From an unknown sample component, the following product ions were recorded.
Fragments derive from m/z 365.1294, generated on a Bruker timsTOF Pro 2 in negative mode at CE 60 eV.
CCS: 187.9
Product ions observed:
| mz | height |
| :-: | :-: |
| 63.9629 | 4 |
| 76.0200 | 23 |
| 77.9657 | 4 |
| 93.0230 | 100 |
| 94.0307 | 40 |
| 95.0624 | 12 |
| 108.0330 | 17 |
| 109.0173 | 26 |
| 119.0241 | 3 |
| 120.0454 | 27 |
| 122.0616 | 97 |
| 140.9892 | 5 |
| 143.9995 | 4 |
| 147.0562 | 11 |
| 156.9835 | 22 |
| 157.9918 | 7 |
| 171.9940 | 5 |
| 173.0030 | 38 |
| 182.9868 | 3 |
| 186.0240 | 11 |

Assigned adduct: [M-H]-. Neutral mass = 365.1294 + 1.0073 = 366.1367 Da.
Searched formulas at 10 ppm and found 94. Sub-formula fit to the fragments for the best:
C16H22N4O4S +1.4 ppm, 100%
C13H23FN4O5S -1.8 ppm, 100%
C11H23ClN8O2S +3.7 ppm, 100%
C10H23N8O3PS +4.2 ppm, 100%
Coverage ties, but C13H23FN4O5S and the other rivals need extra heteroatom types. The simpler C16H22N4O4S is right (+1.4 ppm; RDBE 8).
MS2 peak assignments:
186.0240 C7H8NO3S-, loss of C9H13N3O
173.0030 C5H5N2O3S-, loss of C11H16N2O
147.0562 C8H7N2O-, loss of C8H14N2O3S
122.0616 C7H8NO-, loss of C9H13N3O3S
120.0454 C7H6NO-, loss of C9H15N3O3S
108.0330 C5H4N2O-, loss of C11H17N2O3S
95.0624 C5H7N2-, loss of C11H14N2O4S
94.0307 C5H4NO-, loss of C11H17N3O3S
76.0200 C5H2N-, loss of C11H19N3O4S
Cleaved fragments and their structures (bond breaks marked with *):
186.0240 *S(=O)(=O)c1ccc(OCC)nc1
173.0030 *NS(=O)(=O)c1ccc(O*)nc1
147.0562 *Cn1cc(C2OCCC2*)cn1
122.0616 *c1ccc(OCC)nc1
The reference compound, CCOc1ccc(S(=O)(=O)NC2CCOC2c2cnn(CC)c2)cn1, has the formula C16H22N4O4S.
